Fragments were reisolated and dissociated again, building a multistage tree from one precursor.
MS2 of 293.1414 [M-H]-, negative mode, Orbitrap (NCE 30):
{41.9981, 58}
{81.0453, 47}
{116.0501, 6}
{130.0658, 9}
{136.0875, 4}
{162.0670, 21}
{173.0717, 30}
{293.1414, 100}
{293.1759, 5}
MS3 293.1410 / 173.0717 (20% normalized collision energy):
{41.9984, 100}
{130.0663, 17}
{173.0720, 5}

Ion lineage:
C17H17N4O-, minus C7H8N2 gives C10H9N2O-
FORMULA	C17H18N4O
SMILES	C1CC(NC(=O)Cn2ccc3ccccc32)Cc2nccn21
